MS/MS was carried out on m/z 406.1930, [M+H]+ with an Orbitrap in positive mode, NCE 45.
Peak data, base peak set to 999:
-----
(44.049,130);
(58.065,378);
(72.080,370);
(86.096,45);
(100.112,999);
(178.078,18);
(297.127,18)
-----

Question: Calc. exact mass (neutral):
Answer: 405.1859
Question: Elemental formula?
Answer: C26H28ClNO
Question: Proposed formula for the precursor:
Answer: C26H29ClNO+
Question: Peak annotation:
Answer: 100.112 C6H14N+, 86.096 C5H12N+, 72.080 C4H10N+, 58.065 C3H8N+, 44.049 C2H6N+
Question: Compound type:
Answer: Phenylpropanoids and polyketides > Stilbenes
Question: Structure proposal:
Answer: CCN(CC)CCOc1ccc(C(=C(Cl)c2ccccc2)c2ccccc2)cc1
Question: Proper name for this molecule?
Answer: Enclomiphene
